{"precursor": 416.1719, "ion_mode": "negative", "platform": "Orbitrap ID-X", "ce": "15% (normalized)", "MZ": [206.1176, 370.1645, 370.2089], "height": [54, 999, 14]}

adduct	[M+HCOO]-
neutral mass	371.1733
candidate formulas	C21H25NO5 (+1.1 ppm), C16H26ClN5O3 (+3.4 ppm), C16H34ClNO2S2 (+4.7 ppm); 26 CHNOPSFCl formulas within 5 ppm
formula	C21H25NO5
precursor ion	C22H26NO7-
fragments	370.1645 C21H24NO5-
neutral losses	CH2O2 (formic acid from the adduct) to 370.1645
groups	ester, lactone, amide, benzene ring
smiles	CCCCCOC(=O)c1ccc(NC(=O)C2C3CC4OC(=O)C2C4C3)cc1
